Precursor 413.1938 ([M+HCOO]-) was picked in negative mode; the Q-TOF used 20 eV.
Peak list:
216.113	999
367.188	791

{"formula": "C19H24N6O2", "smiles": "Cc1ccc2oc(N3CCN(C(=O)NCCc4cnn(C)c4)CC3)nc2c1", "name": "4-(5-methyl-1,3-benzoxazol-2-yl)-N-[2-(1-methyl-1H-pyrazol-4-yl)ethyl]piperazine-1-carboxamide"}
